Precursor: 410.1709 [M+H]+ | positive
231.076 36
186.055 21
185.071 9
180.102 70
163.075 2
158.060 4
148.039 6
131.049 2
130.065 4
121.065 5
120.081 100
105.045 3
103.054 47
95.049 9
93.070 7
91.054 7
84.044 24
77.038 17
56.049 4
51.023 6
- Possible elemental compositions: C22H23N3O5 (-0.4 ppm), C14H27N5O7S (+1.2 ppm), C15H29ClN5O4P (-2.3 ppm); 64 CHNOPSFCl formulas within 5 ppm
- What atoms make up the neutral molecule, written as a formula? C22H23N3O5
- Any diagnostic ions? 120.081 = phenylalanine immonium; 91.054 = benzyl/tropylium; 77.038 = phenyl
- How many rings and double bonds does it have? 13
- Ontology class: Amino acids, peptides, and analogues
- What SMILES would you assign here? COC(=O)C(Cc1ccccc1)NC(=O)CCC1NC(=O)c2ccccc2NC1=O
- MS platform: Orbitrap ID-X, MSn scans merged into one pseudo-MS2
- Which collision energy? stepped or merged NCE 15/20/40/60
